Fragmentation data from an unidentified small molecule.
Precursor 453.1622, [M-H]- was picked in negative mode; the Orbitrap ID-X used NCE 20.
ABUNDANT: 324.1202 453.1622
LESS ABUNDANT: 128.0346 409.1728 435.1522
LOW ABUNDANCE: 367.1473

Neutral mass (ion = [M-H]-): 453.1622 + 1.0073 = 454.1695 Da.
Formula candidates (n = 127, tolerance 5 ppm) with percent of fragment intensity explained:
C14H31N8O3PS2 -0.7 ppm, 81%
C15H31ClN8O2S2 -1.1 ppm, 81%
C16H34F3N2O3PS2 -1.3 ppm, 90%
C20H22N8O5 -4.1 ppm, 100%
Best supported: C20H22N8O5, mass error -4.1 ppm, RDBE 14.
Fragment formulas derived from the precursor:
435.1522 C20H19N8O4-, loss of water (H2O)
409.1728 C19H21N8O3-, loss of carbon dioxide (CO2)
128.0346 C5H6NO3-, loss of C15H15N7O2
Final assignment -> methotrexate, C20H22N8O5, CN(Cc1cnc2nc(N)nc(N)c2n1)c1ccc(C(=O)NC(CCC(=O)O)C(=O)O)cc1
